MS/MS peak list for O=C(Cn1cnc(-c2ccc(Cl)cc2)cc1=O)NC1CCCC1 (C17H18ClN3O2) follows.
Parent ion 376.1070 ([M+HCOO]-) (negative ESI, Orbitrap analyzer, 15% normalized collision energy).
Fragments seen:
44.9981 <61.0%>; 61.9883 <2.5%>; 219.0335 <18.5%> C11H8ClN2O-; 237.0439 <3.7%>; 330.1018 <100.0%> C17H17ClN3O2-
